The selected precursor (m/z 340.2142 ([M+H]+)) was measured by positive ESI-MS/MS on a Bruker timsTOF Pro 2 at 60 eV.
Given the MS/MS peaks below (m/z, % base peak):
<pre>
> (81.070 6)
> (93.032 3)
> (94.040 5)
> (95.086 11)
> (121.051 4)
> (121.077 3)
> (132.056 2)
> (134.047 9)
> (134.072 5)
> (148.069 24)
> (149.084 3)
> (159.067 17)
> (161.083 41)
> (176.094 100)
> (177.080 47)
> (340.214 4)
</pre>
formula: C19H25N5O
smiles: Nc1nc(C2CC2)ncc1-c1noc(C2CCC3CCCCC3C2)n1
